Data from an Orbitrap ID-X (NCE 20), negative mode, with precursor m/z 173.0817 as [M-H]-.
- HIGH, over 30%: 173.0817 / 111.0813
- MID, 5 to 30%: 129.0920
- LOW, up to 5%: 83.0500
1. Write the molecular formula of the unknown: C8H14O4
2. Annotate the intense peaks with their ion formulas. 129.0920 C7H13O2-, 111.0813 C7H11O-
3. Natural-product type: Fatty acids / Fatty Acids and Conjugates / Dicarboxylic acids
4. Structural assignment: O=C(O)CCCCCCC(=O)O
5. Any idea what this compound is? Octanedioic acid
6. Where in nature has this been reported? Stellaria dichotoma, Rhodiola sacra, Trichosanthes tricuspidata, Trichosanthes kirilowii
